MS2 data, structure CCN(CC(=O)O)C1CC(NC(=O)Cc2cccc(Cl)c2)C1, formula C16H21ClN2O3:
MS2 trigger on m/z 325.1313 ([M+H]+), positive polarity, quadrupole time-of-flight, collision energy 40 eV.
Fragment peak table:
[68.0490 2] (C4H6N+)
[70.0652 85] (C4H8N+)
[82.0650 18] (C5H8N+)
[84.0801 2] (C5H10N+)
[97.0887 7] (C6H11N+)
[104.0706 5] (C4H10NO2+)
[110.0965 13] (C7H12N+)
[125.0157 100] (C7H6Cl+)
[127.0622 3] (C6H9NO2+)
[156.1026 54] (C8H14NO2+)
[186.0671 11]
[222.0678 3] (C12H13ClNO+)
[279.1254 5] (C15H20ClN2O+)
